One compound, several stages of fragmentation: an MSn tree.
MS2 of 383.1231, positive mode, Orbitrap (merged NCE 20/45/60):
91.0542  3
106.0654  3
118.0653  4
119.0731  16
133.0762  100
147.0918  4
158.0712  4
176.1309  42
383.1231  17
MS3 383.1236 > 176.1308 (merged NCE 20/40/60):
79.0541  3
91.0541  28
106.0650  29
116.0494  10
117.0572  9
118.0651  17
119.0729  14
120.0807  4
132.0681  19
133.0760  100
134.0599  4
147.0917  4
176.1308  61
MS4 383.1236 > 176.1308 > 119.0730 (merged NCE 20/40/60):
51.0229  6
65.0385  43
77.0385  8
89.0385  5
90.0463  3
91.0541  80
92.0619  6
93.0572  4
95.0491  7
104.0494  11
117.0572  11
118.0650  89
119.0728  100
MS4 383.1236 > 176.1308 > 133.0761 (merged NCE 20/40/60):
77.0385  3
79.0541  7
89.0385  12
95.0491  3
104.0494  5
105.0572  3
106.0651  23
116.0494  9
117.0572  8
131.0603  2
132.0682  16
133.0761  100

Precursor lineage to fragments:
C18H21F2N2O3S+ -(C7H5F2O3S)-> C11H16N2+ -(C3H7N)-> C8H9N+
C18H21F2N2O3S+ -(C7H5F2O3S)-> C11H16N2+ -(C3H7)-> C8H9N2+
Note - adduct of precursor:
[M+H]+
What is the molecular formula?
C18H20F2N2O3S
Report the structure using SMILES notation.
CCCN1Cc2cccc(NS(=O)(=O)c3ccccc3OC(F)F)c2C1
